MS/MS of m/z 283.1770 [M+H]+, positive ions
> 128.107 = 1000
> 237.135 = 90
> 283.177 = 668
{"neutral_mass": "282.1692", "formula": "C13H22N4O3", "fragments": "237.135 C11H17N4O2+; 128.107 C7H14NO+", "groups": "ester; tertiary amine; morpholine; pyrazole", "smiles": "CCOC(=O)c1cnn(CCN2CCOCC2C)c1N", "name": "ethyl 5-amino-1-[2-(3-methylmorpholin-4-yl)ethyl]-1H-pyrazole-4-carboxylate", "instrument": "Bruker timsTOF Pro 2", "collision_energy": "20 eV", "ccs": "168.3"}
